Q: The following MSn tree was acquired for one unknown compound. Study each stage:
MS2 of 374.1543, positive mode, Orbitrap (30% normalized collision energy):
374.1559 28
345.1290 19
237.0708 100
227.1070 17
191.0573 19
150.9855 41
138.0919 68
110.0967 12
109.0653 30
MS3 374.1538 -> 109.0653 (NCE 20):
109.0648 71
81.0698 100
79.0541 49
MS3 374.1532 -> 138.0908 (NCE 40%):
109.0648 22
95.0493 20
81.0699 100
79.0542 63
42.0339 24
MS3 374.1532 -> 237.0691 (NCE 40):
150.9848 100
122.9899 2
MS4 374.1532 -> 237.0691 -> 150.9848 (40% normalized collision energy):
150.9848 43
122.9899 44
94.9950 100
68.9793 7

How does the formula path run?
C19H24N3O3S+ -(C12H15N3O2S)-> C7H9O+
C19H24N3O3S+ -(C11H12N2O2S)-> C8H12NO+
C19H24N3O3S+ -(C8H11NO)-> C11H13N2O2S+ -(C4H10N2)-> C7H3O2S+
{"adduct": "[M+H]+", "formula": "C19H23N3O3S", "smiles": "O=C(c1cc2occc2s1)N1CCN(C(=O)C2CC23CCNCC3)CC1"}
